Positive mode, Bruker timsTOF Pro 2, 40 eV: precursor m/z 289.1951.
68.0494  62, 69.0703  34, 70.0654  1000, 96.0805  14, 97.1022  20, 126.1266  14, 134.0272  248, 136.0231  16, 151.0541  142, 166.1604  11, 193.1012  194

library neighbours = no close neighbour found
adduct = [M+H]+
candidate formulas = C22H24 (+0.1 ppm), C12H22F2N6 (+1.5 ppm), C14H28N2O2S (+2.3 ppm), C16H29ClO2 (+7.7 ppm), C15H29O3P (+8.3 ppm); 9 CHNOPSFCl formulas within 10 ppm
formula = C14H28N2O2S
precursor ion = C14H29N2O2S+
diagnostic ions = 70.0654 = pyrrolinium (proline/pyrrolidine immonium)
rdbe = 2
smiles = C=CCC(C)C(C)N1CCC(S(=O)(=O)NC(C)C)C1
name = 1-(3-methylhex-5-en-2-yl)-N-(propan-2-yl)pyrrolidine-3-sulfonamide
